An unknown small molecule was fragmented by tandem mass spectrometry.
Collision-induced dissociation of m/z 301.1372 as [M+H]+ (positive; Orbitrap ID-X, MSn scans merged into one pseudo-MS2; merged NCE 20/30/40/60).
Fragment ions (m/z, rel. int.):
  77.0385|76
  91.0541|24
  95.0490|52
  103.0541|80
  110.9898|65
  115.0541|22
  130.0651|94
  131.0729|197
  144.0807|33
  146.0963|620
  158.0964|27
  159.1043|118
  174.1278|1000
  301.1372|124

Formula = C17H20N2OS
Smiles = CN1CCCc2cc(CCNC(=O)c3cccs3)ccc21
